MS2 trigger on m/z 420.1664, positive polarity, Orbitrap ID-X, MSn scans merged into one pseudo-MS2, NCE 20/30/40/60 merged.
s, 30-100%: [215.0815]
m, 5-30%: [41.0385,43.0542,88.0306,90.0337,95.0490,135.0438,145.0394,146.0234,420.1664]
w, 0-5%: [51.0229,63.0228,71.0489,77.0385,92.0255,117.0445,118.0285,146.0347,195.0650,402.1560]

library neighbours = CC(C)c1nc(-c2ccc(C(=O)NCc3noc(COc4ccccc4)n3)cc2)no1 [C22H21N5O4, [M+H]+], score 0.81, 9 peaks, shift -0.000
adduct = [M+H]+
candidate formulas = C22H21N5O4 (-0.6 ppm), C14H31ClN3O7P (+0.7 ppm), C13H23FN9O4P (-0.8 ppm), C13H27ClFN5O7 (+2.0 ppm), C17H30ClF3NO3P (-3.0 ppm); 70 CHNOPSFCl formulas within 5 ppm
formula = C22H21N5O4
smiles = COc1ccc(-c2nc(CNC(=O)c3ccc(-c4noc(C(C)C)n4)cc3)no2)cc1
name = N-{[5-(4-METHOXYPHENYL)-1,2,4-OXADIAZOL-3-YL]METHYL}-4-[5-(PROPAN-2-YL)-1,2,4-OXADIAZOL-3-YL]BENZAMIDE
